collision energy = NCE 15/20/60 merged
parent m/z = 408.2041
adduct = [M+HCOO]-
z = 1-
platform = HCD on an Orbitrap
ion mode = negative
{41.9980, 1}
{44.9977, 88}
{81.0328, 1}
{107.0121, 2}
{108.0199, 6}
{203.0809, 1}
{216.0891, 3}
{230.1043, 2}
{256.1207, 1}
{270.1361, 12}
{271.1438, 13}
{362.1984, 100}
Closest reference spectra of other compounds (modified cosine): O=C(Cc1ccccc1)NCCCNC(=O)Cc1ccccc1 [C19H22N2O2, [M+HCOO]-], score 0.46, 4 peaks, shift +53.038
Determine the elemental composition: C21H25N5O
Composition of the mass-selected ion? C22H26N5O3-
Assign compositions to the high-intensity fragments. 362.1984 C21H24N5O-, 270.1361 C14H16N5O-, 108.0199 C4H2N3O-
Which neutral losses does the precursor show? CH2O2 (formic acid from the adduct) to 362.1984
Structural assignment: Cn1cc(C(=O)Nc2cnn(Cc3ccccc3)c2)c(C2CCCCC2)n1
